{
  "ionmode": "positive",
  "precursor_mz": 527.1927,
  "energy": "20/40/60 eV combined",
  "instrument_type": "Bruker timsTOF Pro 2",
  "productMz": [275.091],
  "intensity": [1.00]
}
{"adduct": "[2M+Na]+", "formula": "C14H12N4O", "fragments": "275.091 C14H12N4NaO+"}
